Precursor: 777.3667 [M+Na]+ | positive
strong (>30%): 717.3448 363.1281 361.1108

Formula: C38H58O15
Fragments: 717.3448 C36H54NaO13+, 363.1281 C15H23O10+, 361.1108 C13H22NaO10+
Neutral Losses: C2H4O2 (acetic acid) to 717.3448
Smiles: COC1C(O)C(C)OC(OC2C(CO)OC(OC3CC4CCC5C(CCC6(C)C(C7=CC(=O)OC7)CCC56O)C4(C)C(OC(C)=O)C3)C(O)C2O)C1O
Instrument: Orbitrap ID-X
Collision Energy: NCE 45%
